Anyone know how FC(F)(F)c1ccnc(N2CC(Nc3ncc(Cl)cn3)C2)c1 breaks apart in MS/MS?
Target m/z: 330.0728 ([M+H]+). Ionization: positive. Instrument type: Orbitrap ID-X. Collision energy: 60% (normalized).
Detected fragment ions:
# abundant (>30%)
168.0322; 175.0476; 201.0634
# less abundant (5-30%)
130.0168; 131.0004; 131.0602; 132.0677; 142.0163; 146.0208; 164.0316; 181.0572; 200.0554
